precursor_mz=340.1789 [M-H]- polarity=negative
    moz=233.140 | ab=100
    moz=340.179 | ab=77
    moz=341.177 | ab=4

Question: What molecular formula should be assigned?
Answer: C18H23N5O2
Question: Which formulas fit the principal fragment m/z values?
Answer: 233.140 C12H17N4O-
Question: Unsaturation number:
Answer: 10
Question: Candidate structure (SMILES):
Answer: Cc1c[nH]cc1C(=O)N1CCC(c2cc(O)nc(N3CCCC3)n2)C1
Question: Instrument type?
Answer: Bruker timsTOF Pro 2
Question: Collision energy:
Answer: 20 eV
Question: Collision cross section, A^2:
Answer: 198.3
